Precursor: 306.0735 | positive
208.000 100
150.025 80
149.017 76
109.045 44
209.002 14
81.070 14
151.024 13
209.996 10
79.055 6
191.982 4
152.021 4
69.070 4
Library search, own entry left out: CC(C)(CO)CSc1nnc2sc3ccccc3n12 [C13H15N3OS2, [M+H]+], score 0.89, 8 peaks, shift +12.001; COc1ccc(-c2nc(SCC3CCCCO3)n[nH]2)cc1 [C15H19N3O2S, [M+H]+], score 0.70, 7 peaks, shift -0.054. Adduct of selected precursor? [M+H]+. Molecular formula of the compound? C14H15N3OS2. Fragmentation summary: 208.000 C8H6N3S2+, 81.070 C6H9+, 79.055 C6H7+, 69.070 C5H9+. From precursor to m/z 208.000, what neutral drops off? C6H10O. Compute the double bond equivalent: 9. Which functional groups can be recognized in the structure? thioether; benzene ring; thiazole. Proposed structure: CC1CC(Sc2nnc3sc4ccccc4n23)CCO1. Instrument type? Bruker timsTOF Pro 2. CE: 40 eV. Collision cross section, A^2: 165.2.
